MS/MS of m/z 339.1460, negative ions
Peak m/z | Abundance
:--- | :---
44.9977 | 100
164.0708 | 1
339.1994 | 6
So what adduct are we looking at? [M+HCOO]-
Enter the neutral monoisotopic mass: 294.1481
Formulas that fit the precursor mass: C9H19F5N4O (-0.4 ppm), C17H18N4O (-0.9 ppm), C12H18F4N4 (+3.5 ppm), C16H22O5 (+3.6 ppm), C10H15FN10 (+4.3 ppm); 12 CHNOPSFCl formulas within 5 ppm
Provide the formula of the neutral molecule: C17H18N4O
Compound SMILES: O=C(NC1CC(Cn2cccn2)C1)c1cc2ccccn2c1
MS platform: Orbitrap ID-X
Collision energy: NCE 20%
